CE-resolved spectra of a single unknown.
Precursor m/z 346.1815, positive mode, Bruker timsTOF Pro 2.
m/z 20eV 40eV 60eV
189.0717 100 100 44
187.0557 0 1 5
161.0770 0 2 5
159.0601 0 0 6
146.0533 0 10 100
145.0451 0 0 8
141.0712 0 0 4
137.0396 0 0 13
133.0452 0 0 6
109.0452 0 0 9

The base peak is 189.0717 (C12H10FO+) when the collision energy is low and 146.0533 (C10H7F+) when it is high.
Which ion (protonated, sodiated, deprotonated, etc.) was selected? [M+H]+
Major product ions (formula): 189.0717 C12H10FO+; 146.0533 C10H7F+
Formula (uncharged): C20H24FNO3
SMILES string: C(=O)(O)CCC1CCCN(Cc2ccc(-c3ccc(F)cc3C)o2)C1
